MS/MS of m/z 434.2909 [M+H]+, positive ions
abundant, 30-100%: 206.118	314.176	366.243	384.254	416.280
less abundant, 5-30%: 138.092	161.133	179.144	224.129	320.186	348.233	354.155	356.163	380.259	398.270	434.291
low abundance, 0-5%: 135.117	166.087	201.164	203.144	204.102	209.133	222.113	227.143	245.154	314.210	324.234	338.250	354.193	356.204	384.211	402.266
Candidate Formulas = C21H35F4N5 (+1.8 ppm), C25H39NO5 (+1.8 ppm), C15H37F2N7O5 (+2.8 ppm), C23H44FNOS2 (-2.8 ppm), C23H36FN5O2 (-3.9 ppm); 19 CHNOPSFCl formulas within 5 ppm
Formula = C25H39NO5
Fragments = 416.280 C25H38NO4+; 384.254 C24H34NO3+; 314.176 C19H24NO3+
Rdbe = 7
Np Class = Alkaloids; Pseudoalkaloids
Smiles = COC1CC(=O)C23C(=O)NC(CC(C)C)C2C(C)C(C)=CC3C=C(C)CCC(O)C1O
Name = Flavichalasine F
Reported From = Aspergillus flavipes
Instrument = Orbitrap ID-X
Collision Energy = NCE 15
